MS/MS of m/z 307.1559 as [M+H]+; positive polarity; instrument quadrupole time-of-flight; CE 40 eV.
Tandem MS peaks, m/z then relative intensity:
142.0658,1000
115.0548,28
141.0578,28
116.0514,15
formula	C18H18N4O
smiles	O=C(Nc1ccn(Cc2cccc3cccnc23)n1)C1CCC1
